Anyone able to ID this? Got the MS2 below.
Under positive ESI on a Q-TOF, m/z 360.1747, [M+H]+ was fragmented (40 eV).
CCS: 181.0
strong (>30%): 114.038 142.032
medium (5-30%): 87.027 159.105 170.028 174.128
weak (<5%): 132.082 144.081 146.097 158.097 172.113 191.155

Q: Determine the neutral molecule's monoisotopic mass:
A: 359.1667
Q: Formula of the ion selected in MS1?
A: C19H26N3O2S+
Q: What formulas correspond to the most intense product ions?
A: 174.128 C12H16N+, 142.032 C6H8NOS+, 114.038 C5H8NS+
Q: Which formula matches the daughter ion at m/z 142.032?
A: C6H8NOS+
Q: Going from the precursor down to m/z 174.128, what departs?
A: C7H10N2O2S
Q: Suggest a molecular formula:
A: C19H25N3O2S
Q: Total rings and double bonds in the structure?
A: 9
Q: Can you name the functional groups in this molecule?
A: amide, aniline nitrogen, benzene ring, pyrrolidine, thiazole
Q: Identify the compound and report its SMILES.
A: Cc1sc(=O)n(CC(=O)N2CCCC2c2cccc(N(C)C)c2)c1C
